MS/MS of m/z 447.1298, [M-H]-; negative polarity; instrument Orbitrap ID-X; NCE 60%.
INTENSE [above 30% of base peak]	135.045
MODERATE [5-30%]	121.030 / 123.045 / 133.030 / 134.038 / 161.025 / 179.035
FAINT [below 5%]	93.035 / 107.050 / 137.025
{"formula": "C22H24O10", "smiles": "O=C(C=Cc1ccc(O)c(O)c1)OCc1ccccc1OC1OC(CO)C(O)C(O)C1O", "name": "populoside", "main_genus": "Populus"}
